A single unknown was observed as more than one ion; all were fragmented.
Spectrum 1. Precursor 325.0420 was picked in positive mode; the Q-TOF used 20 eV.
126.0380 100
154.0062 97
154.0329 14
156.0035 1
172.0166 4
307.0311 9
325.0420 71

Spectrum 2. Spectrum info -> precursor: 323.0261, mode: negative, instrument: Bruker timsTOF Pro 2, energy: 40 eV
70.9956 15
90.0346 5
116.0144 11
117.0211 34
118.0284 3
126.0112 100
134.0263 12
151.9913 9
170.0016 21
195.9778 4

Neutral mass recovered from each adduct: 324.0347 from 325.0420 as [M+H]+; 324.0334 from 323.0261 as [M-H]-.
Q: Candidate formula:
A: C14H13ClN2O3S
Q: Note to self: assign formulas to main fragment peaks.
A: from the [M+H]+ precursor, 307.0311 C14H12ClN2O2S+, 172.0166 C7H7ClNO2+, 154.0329 C7H8NOS+, 154.0062 C7H5ClNO+, 126.0380 C6H8NS+
Q: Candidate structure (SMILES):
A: CCc1nc(CC(=O)Nc2ccc(C(=O)O)c(Cl)c2)cs1
